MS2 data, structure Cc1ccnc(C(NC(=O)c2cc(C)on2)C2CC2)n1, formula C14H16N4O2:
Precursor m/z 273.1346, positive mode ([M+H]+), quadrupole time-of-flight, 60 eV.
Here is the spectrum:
MAJOR, over 30%: 131.0607 [C8H7N2+], 132.0685 [C8H8N2+]
MODERATE, 5 to 30%: 77.0384, 80.0495 [C5H6N+], 104.0493 [C7H6N+], 105.0570 [C7H7N+], 145.0765 [C9H9N2+], 147.0916 [C9H11N2+]
Collision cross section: 162.9
